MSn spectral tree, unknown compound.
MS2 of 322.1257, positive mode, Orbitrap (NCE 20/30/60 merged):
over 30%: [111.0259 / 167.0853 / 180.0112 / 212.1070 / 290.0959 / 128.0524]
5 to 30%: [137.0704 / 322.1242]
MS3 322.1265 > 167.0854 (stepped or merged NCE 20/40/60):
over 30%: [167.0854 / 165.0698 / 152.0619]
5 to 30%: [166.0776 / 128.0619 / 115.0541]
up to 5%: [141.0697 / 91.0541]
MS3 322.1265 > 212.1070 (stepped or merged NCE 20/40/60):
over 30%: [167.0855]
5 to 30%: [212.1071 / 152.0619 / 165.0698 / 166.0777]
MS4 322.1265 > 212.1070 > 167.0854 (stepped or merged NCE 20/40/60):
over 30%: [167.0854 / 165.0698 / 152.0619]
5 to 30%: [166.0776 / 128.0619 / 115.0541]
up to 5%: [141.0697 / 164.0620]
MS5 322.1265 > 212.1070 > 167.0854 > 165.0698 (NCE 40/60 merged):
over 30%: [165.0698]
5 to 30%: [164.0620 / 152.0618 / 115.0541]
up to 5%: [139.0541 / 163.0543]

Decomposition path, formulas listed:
C20H20NOS+ -(C7H9NOS)-> C13H11+
C20H20NOS+ -(C6H6S)-> C14H14NO+ -(CH3NO)-> C13H11+ -(H2)-> C13H9+
Name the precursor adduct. [M+H]+
Give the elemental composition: C20H19NOS
Annotation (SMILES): O=C(Cc1ccc(-c2ccccc2)cc1)NCCc1cccs1
